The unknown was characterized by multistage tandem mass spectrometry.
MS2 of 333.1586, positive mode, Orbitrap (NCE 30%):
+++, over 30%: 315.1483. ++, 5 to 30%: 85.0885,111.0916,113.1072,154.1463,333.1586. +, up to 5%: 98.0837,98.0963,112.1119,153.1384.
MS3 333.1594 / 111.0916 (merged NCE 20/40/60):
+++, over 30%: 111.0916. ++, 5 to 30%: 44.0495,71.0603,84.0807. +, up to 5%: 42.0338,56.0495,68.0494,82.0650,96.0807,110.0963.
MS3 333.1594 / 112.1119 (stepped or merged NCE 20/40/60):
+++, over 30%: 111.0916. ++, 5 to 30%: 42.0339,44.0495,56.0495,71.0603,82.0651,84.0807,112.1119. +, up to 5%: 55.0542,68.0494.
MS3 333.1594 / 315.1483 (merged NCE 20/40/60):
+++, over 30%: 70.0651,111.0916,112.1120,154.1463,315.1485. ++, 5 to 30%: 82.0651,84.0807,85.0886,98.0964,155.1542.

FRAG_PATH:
C13H25N4O4S+, minus C7H14N2O4S gives C6H11N2+
C13H25N4O4S+, minus C6H11N3O4S gives C7H14N+
C13H25N4O4S+, minus H2O gives C13H23N4O3S+
Adduct	[M+H]+
Formula	C13H24N4O4S
Smiles	c1(N)noc(C)c1S(=O)(=O)N1CCN(CC(C)(C)O)C(C)C1
